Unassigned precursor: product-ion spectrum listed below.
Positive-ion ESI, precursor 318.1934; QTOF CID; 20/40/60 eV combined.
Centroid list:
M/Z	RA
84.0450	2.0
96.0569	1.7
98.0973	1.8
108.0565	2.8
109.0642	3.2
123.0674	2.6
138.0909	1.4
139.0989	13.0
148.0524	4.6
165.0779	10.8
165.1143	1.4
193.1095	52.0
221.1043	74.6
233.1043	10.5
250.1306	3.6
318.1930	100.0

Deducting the [M+H]+ adduct from the precursor gives 318.1934 - 1.0073 = 317.1861 Da.
Formula: C16H23N5O2, +3.0 ppm, RDBE 8 (one of 16 candidates at 10 ppm).
Diagnostic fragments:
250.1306 C11H16N5O2+, loss of C5H8
233.1043 C11H13N4O2+, loss of C5H11N
221.1043 C10H13N4O2+, loss of C6H11N
193.1095 C9H13N4O+, loss of C7H11NO
165.0779 C7H9N4O+, loss of C9H15NO
148.0524 C7H6N3O+, loss of C9H18N2O
139.0989 C6H11N4+, loss of C10H13NO2
Possible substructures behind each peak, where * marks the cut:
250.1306 *N1CC(C(=O)Nc2cncnc2N(C)C)CC1=O
233.1043 *CC(CC(*)=O)C(=O)Nc1cncnc1N(C)C
221.1043 *C(=O)CC(*)C(=O)Nc1cncnc1N(C)C
165.0779 *C(=O)Nc1cncnc1N(C)C
Record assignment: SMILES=CN(C)c1ncncc1NC(=O)C1CC(=O)N(C2CCCC2)C1; formula=C16H23N5O2
